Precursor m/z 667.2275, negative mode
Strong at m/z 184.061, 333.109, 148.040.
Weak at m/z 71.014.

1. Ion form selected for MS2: [2M-H]-
2. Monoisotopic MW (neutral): 334.1165
3. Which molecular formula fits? C16H18N2O6
4. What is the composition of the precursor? C32H35N4O12-
5. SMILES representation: O=C(O)C1COCCN1C(=O)CCN1C(=O)COc2ccccc21
6. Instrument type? Bruker timsTOF Pro 2
7. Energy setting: 40 eV
8. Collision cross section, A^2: 237.0
